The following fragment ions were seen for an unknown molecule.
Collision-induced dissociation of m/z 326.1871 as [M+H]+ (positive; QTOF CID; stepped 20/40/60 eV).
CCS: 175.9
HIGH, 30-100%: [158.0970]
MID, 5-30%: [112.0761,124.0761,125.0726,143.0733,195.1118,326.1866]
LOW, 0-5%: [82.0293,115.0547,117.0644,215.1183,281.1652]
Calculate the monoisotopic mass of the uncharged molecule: 325.1790. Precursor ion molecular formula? C19H24N3O2+. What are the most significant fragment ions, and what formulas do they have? 215.1183 C13H15N2O+, 195.1118 C10H15N2O2+, 158.0970 C11H12N+, 143.0733 C10H9N+, 125.0726 C6H9N2O+, 124.0761 C7H10NO+, 112.0761 C6H10NO+, 82.0293 C4H4NO+. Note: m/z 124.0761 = C7H10NO+. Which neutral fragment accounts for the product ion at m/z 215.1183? C6H9NO. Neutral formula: C19H23N3O2. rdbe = 10. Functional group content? amide, benzene ring, indole. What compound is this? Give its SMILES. CCCc1ncc(CNC(=O)C(C)c2cn(C)c3ccccc23)o1.
